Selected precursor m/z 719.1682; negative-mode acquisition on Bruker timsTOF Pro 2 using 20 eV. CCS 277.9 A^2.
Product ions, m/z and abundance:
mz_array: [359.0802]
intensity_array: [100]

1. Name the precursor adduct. [2M-H]-
2. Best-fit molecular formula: C18H17ClN2O4
3. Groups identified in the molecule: carboxylic acid, amide, benzene ring, pyridine, aryl chloride
4. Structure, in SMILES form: CC(C(=O)O)N(C(=O)c1ccc(Oc2ccncc2)c(Cl)c1)C1CC1
